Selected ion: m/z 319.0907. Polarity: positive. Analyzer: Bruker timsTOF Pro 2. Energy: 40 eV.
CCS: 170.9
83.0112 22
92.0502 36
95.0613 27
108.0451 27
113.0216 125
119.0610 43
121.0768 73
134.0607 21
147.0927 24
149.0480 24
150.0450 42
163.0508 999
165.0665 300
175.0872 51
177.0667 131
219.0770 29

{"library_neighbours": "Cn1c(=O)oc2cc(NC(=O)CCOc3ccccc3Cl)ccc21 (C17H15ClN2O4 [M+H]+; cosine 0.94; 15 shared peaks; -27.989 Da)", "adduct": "[M+H]+", "neutral_mass": "318.0827", "formula": "C13H13F3N2O4", "precursor_ion": "C13H14F3N2O4+", "smiles": "Cn1c(=O)oc2cc(NC(=O)CCOCC(F)(F)F)ccc21"}
